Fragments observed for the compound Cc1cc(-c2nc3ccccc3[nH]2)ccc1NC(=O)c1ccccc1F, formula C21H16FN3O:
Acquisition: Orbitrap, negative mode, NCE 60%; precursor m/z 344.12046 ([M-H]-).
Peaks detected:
HIGH (>30%)	248.08355 [C15H10N3O-] 221.09625 95.03019 [C6H4F-]
MID (5-30%)	75.02384 [C6H3-] 220.08854 [C14H10N3-] 234.06779 [C14H8N3O-]
LOW (<5%)	205.07726 [C14H9N2-] 281.09662
